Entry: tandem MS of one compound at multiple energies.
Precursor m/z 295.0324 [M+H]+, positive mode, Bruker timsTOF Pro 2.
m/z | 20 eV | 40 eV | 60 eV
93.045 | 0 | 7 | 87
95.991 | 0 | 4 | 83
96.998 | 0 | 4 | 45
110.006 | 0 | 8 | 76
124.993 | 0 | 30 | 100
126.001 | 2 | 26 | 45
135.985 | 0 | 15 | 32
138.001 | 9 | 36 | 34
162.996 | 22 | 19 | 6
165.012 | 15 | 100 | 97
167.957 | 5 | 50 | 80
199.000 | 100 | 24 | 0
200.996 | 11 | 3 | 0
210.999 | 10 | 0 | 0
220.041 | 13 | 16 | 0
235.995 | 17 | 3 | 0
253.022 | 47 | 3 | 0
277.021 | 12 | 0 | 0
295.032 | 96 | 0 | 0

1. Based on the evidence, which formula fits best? C11H10N4O2S2
2. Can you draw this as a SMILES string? Cc1nc(CSc2nc3sccc3c(=O)n2C)no1
